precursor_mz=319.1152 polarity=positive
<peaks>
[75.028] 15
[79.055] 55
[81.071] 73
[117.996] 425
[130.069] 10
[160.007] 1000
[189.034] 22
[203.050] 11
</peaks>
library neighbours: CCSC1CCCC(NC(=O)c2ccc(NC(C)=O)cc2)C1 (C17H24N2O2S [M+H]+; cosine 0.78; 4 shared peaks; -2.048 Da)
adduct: [M+H]+
formula: C13H22N2O3S2
groups: sulfonamide; thioether
smiles: CCSC1CCCCN(S(=O)(=O)c2c(C)noc2C)C1
instrument: Bruker timsTOF Pro 2
collision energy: 40 eV
ccs: 162.7
